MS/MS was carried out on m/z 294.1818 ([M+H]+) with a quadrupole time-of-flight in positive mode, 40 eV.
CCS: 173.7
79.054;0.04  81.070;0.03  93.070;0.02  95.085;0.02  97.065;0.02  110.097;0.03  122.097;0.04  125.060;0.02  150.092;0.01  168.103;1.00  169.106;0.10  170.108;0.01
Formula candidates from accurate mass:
C12H24FN3O4 (-1.9 ppm), C15H23N3O3 (+2.0 ppm), C15H23F4N (-7.3 ppm), C15H26ClF2N (+8.0 ppm); 13 CHNOPSFCl formulas within 10 ppm
Write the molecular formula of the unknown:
C15H23N3O3
Best-matching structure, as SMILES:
c1(CCCC)noc(CN2CC3CCCC3(C(=O)O)C2)n1
Identified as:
(3aS,6aR)-2-[(3-butyl-1,2,4-oxadiazol-5-yl)methyl]-octahydrocyclopenta[c]pyrrole-3a-carboxylic acid
